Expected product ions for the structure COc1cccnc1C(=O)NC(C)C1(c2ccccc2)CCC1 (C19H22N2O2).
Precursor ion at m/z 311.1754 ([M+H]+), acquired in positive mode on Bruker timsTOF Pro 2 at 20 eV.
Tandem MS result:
+++ (above 30% of base peak) at m/z 153.0666 [C7H9N2O2+],311.1762 [C19H23N2O2+],136.0400 [C7H6NO2+].
++ (5-30%) at m/z 91.0548 [C7H7+],159.1175 [C12H15+],81.0709 [C6H9+],117.0707 [C9H9+].
+ (below 5%) at m/z 108.0451 [C6H6NO+],105.0705 [C8H9+],78.0348 [C5H4N+].
Collision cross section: 171.5
